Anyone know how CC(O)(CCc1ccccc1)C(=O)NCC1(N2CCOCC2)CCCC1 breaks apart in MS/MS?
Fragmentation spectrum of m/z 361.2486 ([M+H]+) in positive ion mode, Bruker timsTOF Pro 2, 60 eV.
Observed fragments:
77.0393 3 C6H5+
79.0554 8 C6H7+
81.0707 15 C6H9+
88.0769 21 C4H10NO+
91.0551 100 C7H7+
98.0974 12 C6H12N+
115.0553 3 C9H7+
116.0628 3 C9H8+
128.0623 2
129.0705 10 C10H9+
131.0864 29 C10H11+
141.0705 2 C11H9+
CCS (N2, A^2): 181.9
